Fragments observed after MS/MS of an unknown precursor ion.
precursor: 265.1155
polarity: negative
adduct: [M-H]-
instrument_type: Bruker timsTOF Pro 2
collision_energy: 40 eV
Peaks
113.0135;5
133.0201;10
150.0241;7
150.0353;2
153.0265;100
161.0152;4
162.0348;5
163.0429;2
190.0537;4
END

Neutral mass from [M-H]-: 265.1155 + 1.0073 = 266.1228 Da.
Mass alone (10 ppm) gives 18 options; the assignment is C14H16F2N2O, error -1.1 ppm, RDBE 7.
Observed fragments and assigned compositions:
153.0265 C7H3F2N2-, loss of C7H12O
133.0201 C7H2FN2-, loss of C7H13FO
113.0135 C7HN2-, loss of C7H14F2O
Fragment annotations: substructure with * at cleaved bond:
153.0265 *Nc1c(F)cc(C#N)cc1F
Structure: CC1(CO)CCCC1Nc1c(F)cc(C#N)cc1F (C14H16F2N2O).
